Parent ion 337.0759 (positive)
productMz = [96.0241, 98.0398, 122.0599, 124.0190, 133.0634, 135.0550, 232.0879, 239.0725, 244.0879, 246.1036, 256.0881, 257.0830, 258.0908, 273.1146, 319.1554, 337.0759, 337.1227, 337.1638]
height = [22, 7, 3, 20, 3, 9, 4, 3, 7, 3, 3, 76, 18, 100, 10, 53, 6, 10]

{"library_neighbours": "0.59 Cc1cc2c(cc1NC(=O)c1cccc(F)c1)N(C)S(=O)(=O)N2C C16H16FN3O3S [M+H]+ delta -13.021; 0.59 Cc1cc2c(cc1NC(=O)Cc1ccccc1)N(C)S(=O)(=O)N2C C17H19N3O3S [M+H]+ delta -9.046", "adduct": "[M+H]+", "neutral_mass": "336.0692", "candidate_formulas": "C14H13FN4O3S (-1.8 ppm), C12H7F3N8O (-2.6 ppm), C10H16ClF3N2O5 (-4.0 ppm), C13H20O6S2 (-4.5 ppm), C8H18ClFN4O5S (+4.7 ppm); 51 CHNOPSFCl formulas within 5 ppm", "formula": "C14H13FN4O3S", "smiles": "CN1c2ccc(NC(=O)c3cncc(F)c3)cc2N(C)S1(=O)=O", "instrument": "Orbitrap ID-X, MSn scans merged into one pseudo-MS2", "collision_energy": "NCE 15/20/40/60 merged"}
